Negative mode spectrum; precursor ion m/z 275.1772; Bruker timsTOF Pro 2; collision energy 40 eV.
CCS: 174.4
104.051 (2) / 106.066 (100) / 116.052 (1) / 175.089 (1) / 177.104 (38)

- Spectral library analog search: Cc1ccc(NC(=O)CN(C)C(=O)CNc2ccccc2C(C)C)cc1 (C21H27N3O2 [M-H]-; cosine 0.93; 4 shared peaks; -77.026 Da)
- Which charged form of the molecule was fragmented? [M-H]-
- Which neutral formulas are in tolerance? C9H24N8S (0.0 ppm), C13H25FN2O3 (-1.6 ppm), C16H24N2O2 (+2.5 ppm), C15H29ClO2 (-4.1 ppm), C9H21FN8O (+8.1 ppm); 8 CHNOPSFCl formulas within 10 ppm
- Molecular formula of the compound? C16H24N2O2
- Interpreted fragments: 177.104 C10H13N2O-; 106.066 C7H8N-
- Translate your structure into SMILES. Cc1ccc(NC(=O)CN(C)C(=O)CC(C)(C)C)cc1
- Identify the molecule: N,3,3-trimethyl-N-{[(4-methylphenyl)carbamoyl]methyl}butanamide
